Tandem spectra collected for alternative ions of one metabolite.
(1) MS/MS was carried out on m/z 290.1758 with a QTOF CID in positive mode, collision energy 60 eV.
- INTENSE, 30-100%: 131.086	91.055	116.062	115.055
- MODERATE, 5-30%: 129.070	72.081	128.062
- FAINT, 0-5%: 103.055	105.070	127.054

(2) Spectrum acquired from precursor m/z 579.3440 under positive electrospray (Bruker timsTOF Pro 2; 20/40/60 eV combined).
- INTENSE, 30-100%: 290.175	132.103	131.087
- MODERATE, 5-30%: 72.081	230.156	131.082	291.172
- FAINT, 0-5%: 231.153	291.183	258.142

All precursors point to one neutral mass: 289.1685 from 290.1758 as [M+H]+; 289.1684 from 579.3440 as [2M+H]+.
formula	C17H23NO3
fragments	from the [2M+H]+ precursor, 230.156 C15H20NO+; 132.103 C6H14NO2+; 131.087 C10H11+; 72.081 C4H10N+
smiles	COC(=O)C(NC(=O)Cc1ccc2c(c1)CCC2)C(C)C
